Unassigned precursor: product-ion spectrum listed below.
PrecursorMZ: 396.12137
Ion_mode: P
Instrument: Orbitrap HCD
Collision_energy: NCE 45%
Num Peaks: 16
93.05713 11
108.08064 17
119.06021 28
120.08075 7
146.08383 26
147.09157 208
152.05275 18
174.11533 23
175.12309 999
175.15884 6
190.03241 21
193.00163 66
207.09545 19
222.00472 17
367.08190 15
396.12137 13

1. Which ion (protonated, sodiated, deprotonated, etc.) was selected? [M]+
2. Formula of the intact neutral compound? C21H22N3OS2+
3. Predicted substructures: aniline nitrogen; thioether; benzene ring; pyridine; thiazole
4. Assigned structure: CCn1c(=Cc2cccc[n+]2CC)sc(=C2Sc3ccccc3N2C)c1=O
